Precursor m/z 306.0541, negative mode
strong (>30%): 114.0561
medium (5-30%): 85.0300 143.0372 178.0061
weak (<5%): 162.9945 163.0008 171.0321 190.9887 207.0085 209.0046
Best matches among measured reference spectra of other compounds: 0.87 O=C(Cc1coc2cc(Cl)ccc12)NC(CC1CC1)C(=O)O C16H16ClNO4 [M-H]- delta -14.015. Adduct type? [M-H]-. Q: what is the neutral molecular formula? C15H14ClNO4. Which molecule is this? 1-[2-(6-chloro-1-benzofuran-3-yl)acetyl]-3-methylazetidine-3-carboxylic acid. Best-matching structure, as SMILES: CC1(C(=O)O)CN(C(=O)Cc2coc3cc(Cl)ccc23)C1. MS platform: Bruker timsTOF Pro 2. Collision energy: 40 eV. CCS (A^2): 175.5.
